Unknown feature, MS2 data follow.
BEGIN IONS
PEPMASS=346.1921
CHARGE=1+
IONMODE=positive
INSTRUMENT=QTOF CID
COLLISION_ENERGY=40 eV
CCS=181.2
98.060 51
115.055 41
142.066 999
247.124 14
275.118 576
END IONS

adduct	[M+H]+
neutral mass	345.1841
formula	C22H23N3O
smiles	Cc1cc(C(=O)N2CCCC2)ccc1NCc1cnc2ccccc2c1
